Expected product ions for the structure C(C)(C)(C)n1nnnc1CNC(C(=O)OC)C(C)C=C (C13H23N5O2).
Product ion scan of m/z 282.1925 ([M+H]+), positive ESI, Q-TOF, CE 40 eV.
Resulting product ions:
84.0815; 100 C5H10N+ | 96.0815; 58 C6H10N+ | 88.0400; 51 C3H6NO2+ | 69.0705; 15 C5H9+ | 166.1095; 15 C7H12N5+ | 138.1031; 13 | 156.1026; 10 C8H14NO2+ | 94.0660; 9 C6H8N+ | 109.0772; 7 | 82.0662; 6 C5H8N+ | 128.1076; 6 C7H14NO+ | 83.0738; 6 C5H9N+ | 83.0482; 6 C5H7O+ | 81.0455; 5 | 79.0548; 5 C6H7+ | 108.0818; 5 C7H10N+ | 70.0411; 4 | 67.0552; 4 C5H7+ | 95.0492; 3 C6H7O+ | 124.0769; 3 C7H10NO+
